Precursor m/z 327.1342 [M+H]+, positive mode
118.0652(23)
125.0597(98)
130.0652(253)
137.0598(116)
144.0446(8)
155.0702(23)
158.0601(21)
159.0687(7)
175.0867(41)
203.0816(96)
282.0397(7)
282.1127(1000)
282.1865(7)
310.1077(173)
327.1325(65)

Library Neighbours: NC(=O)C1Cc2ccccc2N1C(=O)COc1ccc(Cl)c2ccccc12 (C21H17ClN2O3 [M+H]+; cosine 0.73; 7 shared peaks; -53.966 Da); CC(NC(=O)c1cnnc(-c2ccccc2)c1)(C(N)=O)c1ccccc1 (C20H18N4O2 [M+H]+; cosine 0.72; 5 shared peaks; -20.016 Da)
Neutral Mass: 326.1267
Formula: C18H18N2O4
Fragments: 310.1077 C18H16NO4+; 282.1127 C17H16NO3+; 137.0598 C8H9O2+; 130.0652 C9H8N+; 125.0597 C7H9O2+
Groups: amide; methoxy; benzene ring
Smiles: C(N)(=O)C1Cc2ccccc2N1C(=O)COc1ccccc1OC
Instrument: Orbitrap ID-X
Collision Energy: NCE 15
